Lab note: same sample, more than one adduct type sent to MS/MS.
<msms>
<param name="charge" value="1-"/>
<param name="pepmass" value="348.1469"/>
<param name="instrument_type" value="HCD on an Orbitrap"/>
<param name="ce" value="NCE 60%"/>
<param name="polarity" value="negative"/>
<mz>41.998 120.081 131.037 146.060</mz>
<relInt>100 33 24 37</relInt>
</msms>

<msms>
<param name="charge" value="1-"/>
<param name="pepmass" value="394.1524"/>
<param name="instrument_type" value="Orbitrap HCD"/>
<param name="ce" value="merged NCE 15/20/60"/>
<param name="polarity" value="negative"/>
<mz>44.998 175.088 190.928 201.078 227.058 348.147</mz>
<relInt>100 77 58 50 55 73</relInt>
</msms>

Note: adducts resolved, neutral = 349.1542 from 348.1469 as [M-H]-; 349.1542 from 394.1524 as [M+HCOO]-.
Question: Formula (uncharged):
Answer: C19H19N5O2
Question: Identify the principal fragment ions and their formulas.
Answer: from the [M-H]- precursor, 120.081 C8H10N-; 41.998 CNO-
Question: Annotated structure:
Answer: c1(-c2cccnc2)noc(C2CN(C(=O)Nc3ccc(C)c(C)c3)C2)n1
